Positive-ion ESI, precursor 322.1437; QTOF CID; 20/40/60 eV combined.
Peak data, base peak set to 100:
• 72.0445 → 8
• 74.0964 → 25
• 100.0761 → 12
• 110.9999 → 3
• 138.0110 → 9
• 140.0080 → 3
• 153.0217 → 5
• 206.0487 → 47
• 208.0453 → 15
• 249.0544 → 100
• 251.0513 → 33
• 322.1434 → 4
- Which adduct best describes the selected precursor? [M+H]+
- Molecular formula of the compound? C15H20ClN5O
- Annotation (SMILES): CCN(CC)C(=O)NCCc1nc(-c2ccc(Cl)cc2)n[nH]1
